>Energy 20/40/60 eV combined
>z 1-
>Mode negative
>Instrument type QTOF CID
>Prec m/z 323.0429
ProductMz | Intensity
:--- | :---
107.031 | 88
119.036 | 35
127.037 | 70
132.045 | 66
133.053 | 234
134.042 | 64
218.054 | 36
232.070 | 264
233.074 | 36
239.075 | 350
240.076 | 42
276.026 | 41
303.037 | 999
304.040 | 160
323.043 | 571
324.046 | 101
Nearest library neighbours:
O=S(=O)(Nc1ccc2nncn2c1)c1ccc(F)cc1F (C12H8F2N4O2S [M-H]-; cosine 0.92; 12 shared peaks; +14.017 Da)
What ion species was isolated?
[M-H]-
Neutral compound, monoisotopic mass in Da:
324.0493
Formula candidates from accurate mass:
C10H17ClF3O4P (-1.0 ppm), C13H10F2N4O2S (+2.8 ppm), C9H19Cl2FN2O3S (+7.5 ppm), C14H11F2N2O3P (+8.2 ppm), C19H8N4S (+9.9 ppm); 98 CHNOPSFCl formulas within 10 ppm
What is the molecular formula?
C13H10F2N4O2S
Proposed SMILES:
Cc1cc(F)c(S(=O)(=O)Nc2ccc3nncn3c2)cc1F
